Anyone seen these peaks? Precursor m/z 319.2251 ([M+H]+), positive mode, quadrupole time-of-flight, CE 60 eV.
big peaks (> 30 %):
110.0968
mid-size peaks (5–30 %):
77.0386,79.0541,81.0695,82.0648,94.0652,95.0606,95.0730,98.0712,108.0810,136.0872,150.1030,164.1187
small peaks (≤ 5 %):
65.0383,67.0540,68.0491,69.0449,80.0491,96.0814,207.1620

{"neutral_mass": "318.2168", "precursor_ion": "C16H27N6O+", "fragments": "164.1187 C9H14N3+, 136.0872 C7H10N3+, 110.0968 C7H12N+", "formula": "C16H26N6O", "rdbe": "7", "groups": "tertiary amine; piperidine", "smiles": "n1c(C)nc(C)n1CC1CCCN(Cc2nnc(C(C)C)o2)C1"}
